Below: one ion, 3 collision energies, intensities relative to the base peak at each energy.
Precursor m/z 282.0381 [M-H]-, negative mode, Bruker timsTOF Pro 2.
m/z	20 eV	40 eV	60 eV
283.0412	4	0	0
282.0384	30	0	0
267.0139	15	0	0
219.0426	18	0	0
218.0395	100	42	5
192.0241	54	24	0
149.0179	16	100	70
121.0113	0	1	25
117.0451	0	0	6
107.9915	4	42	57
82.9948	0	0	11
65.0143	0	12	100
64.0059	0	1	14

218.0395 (C10H8N3OS-) rules the low-energy spectrum, and 65.0143 (C3HN2-) rules the high-energy one.
MolecularFormula: C11H13N3O2S2
Q: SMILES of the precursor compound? CS(=O)CCNC(=O)c1cc(-c2cccs2)n[nH]1
